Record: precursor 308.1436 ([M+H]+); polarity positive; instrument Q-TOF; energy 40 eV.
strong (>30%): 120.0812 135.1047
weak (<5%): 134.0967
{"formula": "C15H21N3O2S", "smiles": "CCc1cccc(C)c1NS(=O)(=O)c1cn(C(C)C)cn1", "name": "N-(2-ethyl-6-methylphenyl)-1-(propan-2-yl)-1H-imidazole-4-sulfonamide"}
